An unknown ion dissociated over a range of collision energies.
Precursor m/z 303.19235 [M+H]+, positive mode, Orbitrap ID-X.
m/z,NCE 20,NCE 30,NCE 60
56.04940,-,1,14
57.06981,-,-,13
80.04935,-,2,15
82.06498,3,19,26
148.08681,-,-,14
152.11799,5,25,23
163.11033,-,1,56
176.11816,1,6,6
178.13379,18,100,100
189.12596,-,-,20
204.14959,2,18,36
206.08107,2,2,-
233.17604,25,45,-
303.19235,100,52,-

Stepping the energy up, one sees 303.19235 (C15H23N6O+) lose its lead to 178.13379 (C10H16N3+).
{"formula": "C15H22N6O", "smiles": "CC(C)(C)c1ccc(N2CCN(Cc3ncon3)CC2)nn1", "name": "3-tert-butyl-6-{4-[(1,2,4-oxadiazol-3-yl)methyl]piperazin-1-yl}pyridazine"}
